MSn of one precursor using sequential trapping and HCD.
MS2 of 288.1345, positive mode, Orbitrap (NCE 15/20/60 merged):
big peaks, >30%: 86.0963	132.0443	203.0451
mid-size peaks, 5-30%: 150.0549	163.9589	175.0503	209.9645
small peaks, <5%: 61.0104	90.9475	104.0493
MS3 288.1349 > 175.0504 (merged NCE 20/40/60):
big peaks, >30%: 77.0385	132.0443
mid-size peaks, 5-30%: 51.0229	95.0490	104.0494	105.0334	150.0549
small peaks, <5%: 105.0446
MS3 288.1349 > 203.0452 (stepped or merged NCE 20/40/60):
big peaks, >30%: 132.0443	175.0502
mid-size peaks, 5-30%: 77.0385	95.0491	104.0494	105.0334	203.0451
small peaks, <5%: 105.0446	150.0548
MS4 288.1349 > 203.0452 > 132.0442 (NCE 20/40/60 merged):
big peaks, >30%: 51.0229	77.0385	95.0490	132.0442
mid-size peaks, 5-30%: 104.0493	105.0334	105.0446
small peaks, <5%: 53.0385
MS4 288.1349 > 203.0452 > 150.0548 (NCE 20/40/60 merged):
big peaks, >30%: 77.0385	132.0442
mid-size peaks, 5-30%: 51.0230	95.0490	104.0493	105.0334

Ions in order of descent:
C15H18N3O3+ -(C6H11NO)-> C9H7N2O2+
C15H18N3O3+ -(C5H11N)-> C10H7N2O3+
Give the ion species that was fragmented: [M+H]+. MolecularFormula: C15H17N3O3. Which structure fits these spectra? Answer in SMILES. O=C(Cn1c(=O)[nH]c(=O)c2ccccc21)N1CCCCC1.
